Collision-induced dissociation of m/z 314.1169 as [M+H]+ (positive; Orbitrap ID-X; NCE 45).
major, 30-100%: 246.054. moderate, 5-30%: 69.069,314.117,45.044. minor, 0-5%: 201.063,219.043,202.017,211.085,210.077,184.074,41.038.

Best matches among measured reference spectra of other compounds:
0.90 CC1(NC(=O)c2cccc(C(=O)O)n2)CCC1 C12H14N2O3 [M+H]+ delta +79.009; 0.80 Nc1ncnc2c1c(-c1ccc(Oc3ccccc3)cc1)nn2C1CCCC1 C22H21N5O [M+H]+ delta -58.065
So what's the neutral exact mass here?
313.1094
Which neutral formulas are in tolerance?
C16H16ClN5 (+0.6 ppm), C12H21ClFNO5 (+1.3 ppm), C21H15NO2 (-2.1 ppm), C10H17F2N3O6 (+3.5 ppm); 20 CHNOPSFCl formulas within 5 ppm
What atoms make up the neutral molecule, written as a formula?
C16H16ClN5
Which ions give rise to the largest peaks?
246.054 C11H9ClN5+; 69.069 C5H9+
Q: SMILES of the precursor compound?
Clc1ccccc1-n1ncc2c(NC3CCCC3)ncnc21
